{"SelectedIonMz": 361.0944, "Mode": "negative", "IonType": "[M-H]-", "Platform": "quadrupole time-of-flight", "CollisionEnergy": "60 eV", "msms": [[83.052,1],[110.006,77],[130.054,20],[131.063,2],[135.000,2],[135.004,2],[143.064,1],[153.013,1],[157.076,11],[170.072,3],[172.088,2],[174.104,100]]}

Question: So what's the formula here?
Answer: C17H16F2N4OS
Question: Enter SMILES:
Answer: O=C(NCCCc1nc2ccccc2[nH]1)c1cccnc1SC(F)F
